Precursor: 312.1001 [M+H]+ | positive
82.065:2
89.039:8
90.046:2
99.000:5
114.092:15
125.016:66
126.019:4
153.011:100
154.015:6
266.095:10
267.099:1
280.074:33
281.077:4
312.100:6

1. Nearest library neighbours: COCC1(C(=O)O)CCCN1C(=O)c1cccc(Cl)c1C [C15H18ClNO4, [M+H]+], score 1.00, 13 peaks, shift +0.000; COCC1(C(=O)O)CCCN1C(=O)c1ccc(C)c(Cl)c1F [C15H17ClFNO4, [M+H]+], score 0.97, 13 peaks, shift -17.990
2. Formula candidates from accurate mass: C15H18ClNO4 (+1.2 ppm), C16H13F4NO (-1.6 ppm), C13H20ClF2NOS (+1.9 ppm), C9H10F5N7 (+3.3 ppm); 51 CHNOPSFCl formulas within 10 ppm
3. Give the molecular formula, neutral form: C15H18ClNO4
4. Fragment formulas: 280.074 C14H15ClNO3+, 266.095 C14H17ClNO2+, 153.011 C8H6ClO+, 125.016 C7H6Cl+, 114.092 C6H12NO+, 89.039 C7H5+
5. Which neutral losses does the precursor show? CH4O (methanol) to 280.074, CH2O2 (formic acid (or H2O + CO)) to 266.095
6. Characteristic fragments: 125.016 = chlorobenzyl
7. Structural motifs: carboxylic acid; amide; methoxy; benzene ring; pyrrolidine; aryl chloride
8. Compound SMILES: COCC1(C(=O)O)CCCN1C(=O)c1cc(Cl)ccc1C
9. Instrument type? Bruker timsTOF Pro 2
10. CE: stepped 20/40/60 eV
11. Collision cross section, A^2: 165.6
